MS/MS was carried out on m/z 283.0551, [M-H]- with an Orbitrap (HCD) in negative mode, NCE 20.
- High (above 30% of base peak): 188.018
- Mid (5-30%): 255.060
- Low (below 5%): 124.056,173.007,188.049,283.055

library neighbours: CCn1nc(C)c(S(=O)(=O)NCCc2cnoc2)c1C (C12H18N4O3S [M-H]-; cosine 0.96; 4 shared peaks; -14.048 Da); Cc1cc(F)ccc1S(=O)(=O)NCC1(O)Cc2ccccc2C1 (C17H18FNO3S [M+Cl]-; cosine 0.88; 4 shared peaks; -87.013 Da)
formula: C12H13FN2O3S
fragments: 255.060 C11H12FN2O2S-
rdbe: 7
smiles: Cc1c(F)cccc1S(=O)(=O)NCCc1cnoc1
